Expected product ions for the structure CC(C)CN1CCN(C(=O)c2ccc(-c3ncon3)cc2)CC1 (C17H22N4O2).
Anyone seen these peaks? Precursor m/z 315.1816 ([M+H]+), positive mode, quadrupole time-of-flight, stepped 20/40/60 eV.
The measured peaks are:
(90.0343 | 30)
(117.0457 | 16)
(118.0295 | 2)
(141.1398 | 2)
(145.0406 | 10)
(173.0362 | 100)
(216.0779 | 8)
(242.0930 | 5)
(272.1402 | 14)
(315.1818 | 82)
CCS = 183.4
